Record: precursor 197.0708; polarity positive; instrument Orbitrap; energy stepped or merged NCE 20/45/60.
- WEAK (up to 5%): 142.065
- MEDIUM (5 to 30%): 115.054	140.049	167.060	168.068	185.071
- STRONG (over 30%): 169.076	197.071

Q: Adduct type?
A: [M+H]+
Q: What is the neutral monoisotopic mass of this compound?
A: 196.0637
Q: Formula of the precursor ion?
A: C12H9N2O+
Q: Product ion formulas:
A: 169.076 C11H9N2+; 168.068 C11H8N2+; 167.060 C11H7N2+
Q: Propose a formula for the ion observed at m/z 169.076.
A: C11H9N2+
Q: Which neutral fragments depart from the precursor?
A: CO (carbon monoxide) to 169.076; CH2O (formaldehyde) to 167.060
Q: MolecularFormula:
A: C12H8N2O
Q: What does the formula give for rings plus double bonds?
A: 10
Q: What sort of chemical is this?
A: Alkaloids and derivatives / Harmala alkaloids
Q: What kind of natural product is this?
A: Alkaloids; Tryptophan alkaloids
Q: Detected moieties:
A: aldehyde, benzene ring, pyridine, indole
Q: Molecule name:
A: 9H-pyrido[3,4-b]indole-1-carbaldehyde
Q: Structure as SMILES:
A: O=Cc1nccc2c1[nH]c1ccccc12
Q: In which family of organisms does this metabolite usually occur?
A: Simaroubaceae
